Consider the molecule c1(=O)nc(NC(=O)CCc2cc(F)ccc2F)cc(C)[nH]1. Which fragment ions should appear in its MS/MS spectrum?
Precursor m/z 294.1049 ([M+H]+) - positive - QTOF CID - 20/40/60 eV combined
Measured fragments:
101.0392:10 108.0562:7[C5H6N3+] 109.0403:9 121.0453:7[C8H6F+] 126.0670:100 141.0516:13[C8H7F2+] 294.1057:6[C14H14F2N3O2+]
Collision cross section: 164.9
